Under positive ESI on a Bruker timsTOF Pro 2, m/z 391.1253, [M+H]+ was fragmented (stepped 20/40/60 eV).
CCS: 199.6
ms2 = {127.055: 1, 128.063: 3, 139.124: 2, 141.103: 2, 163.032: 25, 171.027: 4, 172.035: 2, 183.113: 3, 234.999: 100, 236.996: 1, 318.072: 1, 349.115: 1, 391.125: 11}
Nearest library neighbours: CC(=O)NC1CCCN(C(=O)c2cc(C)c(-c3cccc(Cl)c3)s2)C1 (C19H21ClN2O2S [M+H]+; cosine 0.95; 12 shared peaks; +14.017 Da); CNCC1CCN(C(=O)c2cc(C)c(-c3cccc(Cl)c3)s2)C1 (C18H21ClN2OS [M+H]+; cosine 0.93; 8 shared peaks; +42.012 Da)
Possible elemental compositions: C20H23ClN2O2S (+2.9 ppm), C12H24FN2O9P (-6.0 ppm), C14H28ClO8P (-7.7 ppm), C13H28FN2O4PS2 (-8.2 ppm), C20H20ClFN2O3 (+8.7 ppm); 155 CHNOPSFCl formulas within 10 ppm
What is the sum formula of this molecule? C20H23ClN2O2S
Assign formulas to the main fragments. 234.999 C12H8ClOS+; 183.113 C9H15N2O2+; 171.027 C11H7S+
Q: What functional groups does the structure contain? amide, benzene ring, piperidine, thiophene, aryl chloride
What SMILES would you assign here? CC(=O)N(C)C1CCN(C(=O)c2cc(C)c(-c3cccc(Cl)c3)s2)CC1
